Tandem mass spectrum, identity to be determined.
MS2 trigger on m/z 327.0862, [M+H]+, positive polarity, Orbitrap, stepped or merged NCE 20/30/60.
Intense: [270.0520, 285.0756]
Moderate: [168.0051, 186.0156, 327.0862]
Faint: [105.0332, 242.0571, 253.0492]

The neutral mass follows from [M+H]+ as 327.0862 - 1.0073 = 326.0789 Da.
45 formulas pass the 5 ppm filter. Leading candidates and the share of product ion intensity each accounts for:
C16H16F2O3S +0.3 ppm, 100%
C18H14O6 -0.4 ppm, 100%
C9H16FN4O6P -0.7 ppm, 99%
Tie-break: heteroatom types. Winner C18H14O6 (-0.4 ppm, RDBE 12); runner-up C16H16F2O3S needs more element kinds.
Annotated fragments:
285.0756 C16H13O5+, loss of ketene (C2H2O)
270.0520 C15H10O5+, loss of C3H5O
What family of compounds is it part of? Flavonoids
The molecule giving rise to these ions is COc1c(OC(C)=O)cc(O)c2c(=O)cc(-c3ccccc3)oc12 (C18H14O6).
